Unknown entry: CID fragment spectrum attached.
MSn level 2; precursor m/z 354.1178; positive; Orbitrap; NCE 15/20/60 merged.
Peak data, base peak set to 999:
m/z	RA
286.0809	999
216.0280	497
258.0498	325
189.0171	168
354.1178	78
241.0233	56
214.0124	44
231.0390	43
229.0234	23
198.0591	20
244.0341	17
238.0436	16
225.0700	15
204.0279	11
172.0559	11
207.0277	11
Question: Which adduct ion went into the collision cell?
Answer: [M+H]+
Question: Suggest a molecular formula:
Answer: C18H16FN5S
Question: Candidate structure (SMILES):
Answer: Fc1ccc(-c2csc3ncnc(NCCCn4ccnc4)c23)cc1
